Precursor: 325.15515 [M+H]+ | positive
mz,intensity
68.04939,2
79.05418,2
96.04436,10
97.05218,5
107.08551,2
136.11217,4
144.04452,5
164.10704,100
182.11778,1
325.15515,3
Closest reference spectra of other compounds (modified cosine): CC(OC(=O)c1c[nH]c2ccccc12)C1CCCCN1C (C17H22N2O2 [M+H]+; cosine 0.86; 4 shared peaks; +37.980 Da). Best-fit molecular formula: C19H20N2O3. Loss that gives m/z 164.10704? C9H7NO2. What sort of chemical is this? Indoles and derivatives / Indolecarboxylic acids and derivatives. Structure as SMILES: C12CC(OC(=O)c3c[nH]c4ccccc34)CC3CC(C1)C(=O)CN23. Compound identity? dolasetron. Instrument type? Orbitrap ID-X. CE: NCE 45%.
